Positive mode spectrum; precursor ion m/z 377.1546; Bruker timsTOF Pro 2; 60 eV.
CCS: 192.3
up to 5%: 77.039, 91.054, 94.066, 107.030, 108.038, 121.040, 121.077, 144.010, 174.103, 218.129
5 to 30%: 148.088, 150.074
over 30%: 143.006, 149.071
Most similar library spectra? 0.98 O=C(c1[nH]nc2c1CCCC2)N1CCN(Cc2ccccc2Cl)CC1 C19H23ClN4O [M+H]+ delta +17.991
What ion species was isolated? [M+H]+
State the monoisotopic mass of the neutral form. 376.1466
What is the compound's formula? C19H22ClFN4O
Characteristic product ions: 77.039 = phenyl
Compound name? 3-{4-[(2-chloro-6-fluorophenyl)methyl]piperazine-1-carbonyl}-4,5,6,7-tetrahydro-2H-indazole
Predicted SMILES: O=C(c1[nH]nc2c1CCCC2)N1CCN(Cc2c(F)cccc2Cl)CC1
